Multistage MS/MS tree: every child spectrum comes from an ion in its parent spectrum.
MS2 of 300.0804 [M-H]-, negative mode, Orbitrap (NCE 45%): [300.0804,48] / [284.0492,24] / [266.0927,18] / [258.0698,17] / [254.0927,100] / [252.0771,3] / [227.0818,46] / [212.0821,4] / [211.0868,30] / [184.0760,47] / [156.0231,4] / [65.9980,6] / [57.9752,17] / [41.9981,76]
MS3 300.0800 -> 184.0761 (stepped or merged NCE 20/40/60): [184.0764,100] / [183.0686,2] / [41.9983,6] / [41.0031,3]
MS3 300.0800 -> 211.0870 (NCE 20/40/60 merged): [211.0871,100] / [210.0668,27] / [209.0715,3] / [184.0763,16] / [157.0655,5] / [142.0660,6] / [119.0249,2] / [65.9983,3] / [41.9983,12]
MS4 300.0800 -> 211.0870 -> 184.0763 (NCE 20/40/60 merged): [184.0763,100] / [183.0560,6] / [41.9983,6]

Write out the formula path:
C15H14N3O2S- -(C2H3NOS)-> C13H11N2O- -(CHN)-> C12H10NO-
1. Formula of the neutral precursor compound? C15H15N3O2S
2. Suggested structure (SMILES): CSc1nc(=O)c2c([nH]1)NC(=O)CC2c1ccc(C)cc1
